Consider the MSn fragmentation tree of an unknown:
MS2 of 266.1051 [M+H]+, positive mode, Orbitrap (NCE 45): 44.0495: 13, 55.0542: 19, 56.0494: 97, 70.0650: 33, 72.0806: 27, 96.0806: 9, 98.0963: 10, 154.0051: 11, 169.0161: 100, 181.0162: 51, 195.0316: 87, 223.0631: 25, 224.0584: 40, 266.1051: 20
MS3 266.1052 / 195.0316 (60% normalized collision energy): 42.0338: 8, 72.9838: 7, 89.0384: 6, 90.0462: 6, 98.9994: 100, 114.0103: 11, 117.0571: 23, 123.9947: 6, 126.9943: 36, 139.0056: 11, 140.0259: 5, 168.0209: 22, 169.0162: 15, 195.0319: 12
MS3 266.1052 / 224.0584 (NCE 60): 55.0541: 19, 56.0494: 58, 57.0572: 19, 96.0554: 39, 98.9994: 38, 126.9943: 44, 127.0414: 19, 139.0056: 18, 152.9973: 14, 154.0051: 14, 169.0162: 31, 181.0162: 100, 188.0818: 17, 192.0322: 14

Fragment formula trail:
C13H17ClN3O+, minus C4H9N gives C9H8ClN2O+
C13H17ClN3O+, minus C3H6 gives C10H11ClN3O+
Identify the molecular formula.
C13H16ClN3O
Structure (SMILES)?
CC1CCN(c2nc3cc(Cl)ccc3o2)CCN1
